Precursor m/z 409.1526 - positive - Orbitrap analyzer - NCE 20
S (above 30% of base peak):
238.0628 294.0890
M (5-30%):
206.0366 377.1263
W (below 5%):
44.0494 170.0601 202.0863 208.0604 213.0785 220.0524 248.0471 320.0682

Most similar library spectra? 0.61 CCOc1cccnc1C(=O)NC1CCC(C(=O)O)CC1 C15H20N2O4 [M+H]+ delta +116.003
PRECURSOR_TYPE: [M+H]+
Elemental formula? C20H25ClN2O5
Label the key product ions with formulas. 377.1263 C19H22ClN2O4+; 294.0890 C15H17ClNO3+; 238.0628 C12H13ClNO2+; 220.0524 C12H11ClNO+; 206.0366 C11H9ClNO+
What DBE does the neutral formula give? 9
Chemical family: Organoheterocyclic compounds > Pyridines and derivatives > Hydropyridines
Which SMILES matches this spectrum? CCOC(=O)C1=C(COCCN)NC(C)=C(C(=O)OC)C1c1ccccc1Cl
Common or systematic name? Levamlodipine
